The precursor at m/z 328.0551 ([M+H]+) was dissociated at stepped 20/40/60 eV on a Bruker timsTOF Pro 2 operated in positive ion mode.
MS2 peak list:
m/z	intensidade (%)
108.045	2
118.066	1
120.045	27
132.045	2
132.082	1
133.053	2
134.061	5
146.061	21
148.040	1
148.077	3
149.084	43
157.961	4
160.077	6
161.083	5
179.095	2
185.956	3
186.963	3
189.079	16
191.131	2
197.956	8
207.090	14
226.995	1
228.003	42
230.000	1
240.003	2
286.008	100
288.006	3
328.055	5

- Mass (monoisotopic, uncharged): 327.0470
- Formula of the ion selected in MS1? C14H19BrNO3+
- Losses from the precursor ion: C3H6 (propene) to 286.008
- State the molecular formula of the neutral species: C14H18BrNO3
- Anyone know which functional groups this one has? amide; benzene ring; aryl bromide
- Structure, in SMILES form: CC(C)OCC(=O)N1CC(C)Oc2cc(Br)ccc21
